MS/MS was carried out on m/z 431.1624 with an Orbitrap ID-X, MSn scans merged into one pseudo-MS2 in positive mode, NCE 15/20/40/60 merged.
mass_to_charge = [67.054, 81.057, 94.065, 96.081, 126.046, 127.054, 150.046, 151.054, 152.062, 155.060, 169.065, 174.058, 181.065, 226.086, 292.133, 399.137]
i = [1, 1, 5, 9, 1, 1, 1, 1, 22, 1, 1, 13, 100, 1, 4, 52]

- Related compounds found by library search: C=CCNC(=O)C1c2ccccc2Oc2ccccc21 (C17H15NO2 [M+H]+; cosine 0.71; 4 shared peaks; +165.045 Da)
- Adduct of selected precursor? [M+H]+
- Neutral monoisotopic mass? 430.1562
- Candidate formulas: C15H23FN8O4S (+1.0 ppm), C16H24F5N4O2P (-1.3 ppm), C22H26N2O5S (-2.6 ppm), C24H28FO2PS (+4.6 ppm); 104 CHNOPSFCl formulas within 5 ppm
- Suggest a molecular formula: C22H26N2O5S
- Give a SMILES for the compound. COC1(CNC(=O)C2c3ccccc3Oc3ccccc32)CCN(S(C)(=O)=O)CC1
